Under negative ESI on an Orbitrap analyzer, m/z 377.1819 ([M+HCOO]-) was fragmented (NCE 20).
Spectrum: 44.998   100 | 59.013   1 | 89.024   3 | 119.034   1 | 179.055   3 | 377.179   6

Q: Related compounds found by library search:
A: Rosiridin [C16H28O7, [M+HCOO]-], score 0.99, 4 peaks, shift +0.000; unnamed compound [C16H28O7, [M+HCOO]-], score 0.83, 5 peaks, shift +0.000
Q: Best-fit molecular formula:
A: C16H28O7
Q: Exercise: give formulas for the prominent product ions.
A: 44.998 CHO2-
Q: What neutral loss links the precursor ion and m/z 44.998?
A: C16H28O7
Q: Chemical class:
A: Lipids and lipid-like molecules > Prenol lipids > Terpene glycosides
Q: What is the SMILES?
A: CC(C)C1(OC2OC(CO)C(O)C(O)C2O)CC=C(CO)CC1
Q: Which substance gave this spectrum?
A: (2R,3S,4S,5R,6S)-2-(hydroxymethyl)-6-[4-(hydroxymethyl)-1-propan-2-ylcyclohex-3-en-1-yl]oxyoxane-3,4,5-triol
